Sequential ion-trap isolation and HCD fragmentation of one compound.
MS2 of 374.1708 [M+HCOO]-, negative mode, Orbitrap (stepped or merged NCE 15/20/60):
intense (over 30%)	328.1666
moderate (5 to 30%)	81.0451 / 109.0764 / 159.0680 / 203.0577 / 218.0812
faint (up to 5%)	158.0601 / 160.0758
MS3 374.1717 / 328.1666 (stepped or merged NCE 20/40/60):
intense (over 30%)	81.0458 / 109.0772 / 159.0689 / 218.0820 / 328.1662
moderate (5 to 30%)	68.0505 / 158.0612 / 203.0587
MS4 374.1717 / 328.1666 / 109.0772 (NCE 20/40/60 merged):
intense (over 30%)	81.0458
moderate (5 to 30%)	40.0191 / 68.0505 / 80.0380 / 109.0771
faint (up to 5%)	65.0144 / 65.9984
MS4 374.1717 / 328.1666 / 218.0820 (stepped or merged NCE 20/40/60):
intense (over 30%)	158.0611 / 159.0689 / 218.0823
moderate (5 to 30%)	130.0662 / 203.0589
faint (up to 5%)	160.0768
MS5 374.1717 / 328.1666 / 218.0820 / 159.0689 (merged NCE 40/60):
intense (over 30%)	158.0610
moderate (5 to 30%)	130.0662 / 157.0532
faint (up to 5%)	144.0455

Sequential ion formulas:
C19H24N3O5-, minus CH2O2 gives C18H22N3O3-, minus C12H13NO3 gives C6H9N2-
C19H24N3O5-, minus CH2O2 gives C18H22N3O3-, minus C6H10N2 gives C12H12NO3-, minus C2H3O2 gives C10H9NO-
Question: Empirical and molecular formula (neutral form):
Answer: C18H23N3O3
Question: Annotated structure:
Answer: C(=O)(OC)C1=C(C)NC2=C(C(=O)CCC2)C1c1cn(CC)nc1C
